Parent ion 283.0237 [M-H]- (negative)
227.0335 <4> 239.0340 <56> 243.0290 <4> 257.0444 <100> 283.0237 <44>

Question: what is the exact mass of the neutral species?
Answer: 284.0321
Question: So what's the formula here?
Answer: C15H8O6
Question: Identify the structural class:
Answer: Benzenoids > Anthracenes > Anthracenecarboxylic acids and derivatives
Question: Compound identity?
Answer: Rhein
Question: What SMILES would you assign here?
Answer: O=C(O)c1cc(O)c2c(c1)C(=O)c1cccc(O)c1C2=O
Question: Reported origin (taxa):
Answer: Rheum palmatum, Rheum australe, Hemerocallis fulva, Cassia javanica and 43 more
Question: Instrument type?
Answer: Orbitrap ID-X
Question: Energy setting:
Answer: NCE 15%
